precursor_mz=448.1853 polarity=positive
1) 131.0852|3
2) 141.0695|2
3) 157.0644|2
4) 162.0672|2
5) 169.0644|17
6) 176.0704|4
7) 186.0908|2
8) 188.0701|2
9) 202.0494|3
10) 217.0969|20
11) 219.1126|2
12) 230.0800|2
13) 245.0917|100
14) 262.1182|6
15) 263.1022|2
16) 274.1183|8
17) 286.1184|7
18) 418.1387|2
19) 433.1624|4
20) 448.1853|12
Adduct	[M+H]+
Candidate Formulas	C15H31FN3O9P (-0.4 ppm), C22H29ClF3NO3 (-1.8 ppm), C20H29Cl2F2N5 (+2.7 ppm), C25H25N3O5 (-3.1 ppm), C22H35Cl2NO2S (+3.3 ppm); 93 CHNOPSFCl formulas within 5 ppm
Formula	C25H25N3O5
Precursor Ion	C25H26N3O5+
Fragments	433.1624 C24H23N3O5+; 286.1184 C15H16N3O3+; 274.1183 C14H16N3O3+; 262.1182 C13H16N3O3+; 245.0917 C13H13N2O3+; 217.0969 C12H13N2O2+; 176.0704 C10H10NO2+; 169.0644 C12H9O+
Neutral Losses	CH3 (a methyl radical) to 433.1624
Smiles	COc1ccc(OC)c(-c2cc(C(=O)N3CCC4(CC3)OC(=O)c3ccccc34)n(C)n2)c1
Instrument	Orbitrap ID-X
Collision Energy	NCE 45
